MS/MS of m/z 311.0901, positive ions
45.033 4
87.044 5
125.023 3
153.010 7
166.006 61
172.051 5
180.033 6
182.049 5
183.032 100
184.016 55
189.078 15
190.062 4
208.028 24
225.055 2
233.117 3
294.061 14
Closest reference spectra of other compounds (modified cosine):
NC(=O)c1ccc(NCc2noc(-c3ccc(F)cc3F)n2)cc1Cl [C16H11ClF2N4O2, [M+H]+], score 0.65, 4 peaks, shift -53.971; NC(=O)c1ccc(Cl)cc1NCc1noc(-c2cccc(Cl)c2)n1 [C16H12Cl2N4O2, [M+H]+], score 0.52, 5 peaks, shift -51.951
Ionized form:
[M+H]+
Anyone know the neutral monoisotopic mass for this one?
310.0833
Proposed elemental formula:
C13H15ClN4O3
Key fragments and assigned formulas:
208.028 C9H7ClN3O+, 183.032 C8H8ClN2O+, 166.006 C8H5ClNO+
Predicted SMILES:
COCCc1nc(CNc2ccc(Cl)cc2C(N)=O)no1
Instrument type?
Orbitrap ID-X
CE:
NCE 20%
